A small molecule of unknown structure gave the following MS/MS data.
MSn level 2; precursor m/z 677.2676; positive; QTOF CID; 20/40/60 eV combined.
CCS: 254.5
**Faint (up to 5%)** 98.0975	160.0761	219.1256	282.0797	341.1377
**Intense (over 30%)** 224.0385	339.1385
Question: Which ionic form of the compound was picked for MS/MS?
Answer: [2M+H]+
Question: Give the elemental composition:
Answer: C16H22N2O4S
Question: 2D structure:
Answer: CC1CN(C(=O)c2ccc(S(=O)(=O)NC3CC3)cc2)CCCO1
